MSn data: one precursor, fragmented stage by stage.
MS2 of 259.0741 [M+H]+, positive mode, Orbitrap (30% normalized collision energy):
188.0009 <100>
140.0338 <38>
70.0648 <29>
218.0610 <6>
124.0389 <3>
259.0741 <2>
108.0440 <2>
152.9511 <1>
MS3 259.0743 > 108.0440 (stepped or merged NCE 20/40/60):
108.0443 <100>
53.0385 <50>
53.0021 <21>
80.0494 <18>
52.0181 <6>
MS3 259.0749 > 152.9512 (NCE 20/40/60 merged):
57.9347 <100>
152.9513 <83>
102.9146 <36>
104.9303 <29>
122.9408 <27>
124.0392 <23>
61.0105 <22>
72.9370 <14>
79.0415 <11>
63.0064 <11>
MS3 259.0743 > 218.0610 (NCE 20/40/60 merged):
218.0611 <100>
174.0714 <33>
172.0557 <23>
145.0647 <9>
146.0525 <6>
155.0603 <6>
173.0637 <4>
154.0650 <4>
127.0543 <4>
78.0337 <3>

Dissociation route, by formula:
C10H15N2O4S+ -(C4H9NO3S)-> C6H6NO+
C10H15N2O4S+ -(CHN2)-> C9H14O4S+
Assigned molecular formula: C10H14N2O4S
Enter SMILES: Cn1cc(S(=O)(=O)N2CCCC2)cc1C(=O)O
